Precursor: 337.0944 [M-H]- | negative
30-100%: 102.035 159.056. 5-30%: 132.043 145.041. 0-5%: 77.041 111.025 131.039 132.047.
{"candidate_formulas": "C17H14N4O4 (+0.5 ppm), C15H22ClF2O2P (+0.8 ppm), C11H21F3O6S (+1.7 ppm), C11H23N4O2PS2 (+4.9 ppm), C15H21F3OS2 (+9.1 ppm); 84 CHNOPSFCl formulas within 10 ppm", "formula": "C17H14N4O4", "smiles": "Cc1c(NC(=O)Cc2n[nH]c(=O)c3ccccc23)cccc1[N+](=O)[O-]", "instrument": "Bruker timsTOF Pro 2", "collision_energy": "60 eV", "ccs": "178.3"}
